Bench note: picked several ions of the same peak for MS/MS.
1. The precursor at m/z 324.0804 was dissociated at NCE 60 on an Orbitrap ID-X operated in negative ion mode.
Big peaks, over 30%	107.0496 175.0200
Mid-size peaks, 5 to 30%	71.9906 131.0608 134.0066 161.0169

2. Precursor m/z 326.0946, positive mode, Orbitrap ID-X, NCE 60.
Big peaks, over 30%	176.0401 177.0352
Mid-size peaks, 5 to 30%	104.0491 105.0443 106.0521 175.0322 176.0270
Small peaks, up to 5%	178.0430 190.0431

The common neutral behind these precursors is 325.0877 from 324.0804 as [M-H]-; 325.0873 from 326.0946 as [M+H]+.
Based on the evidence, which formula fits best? C17H15N3O2S. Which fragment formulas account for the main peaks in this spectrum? from the [M-H]- precursor, 161.0169 C8H5N2S-, 107.0496 C7H7O-. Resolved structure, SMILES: Cc1ccccc1OCC(=O)Nc1nc(-c2ccncc2)cs1.
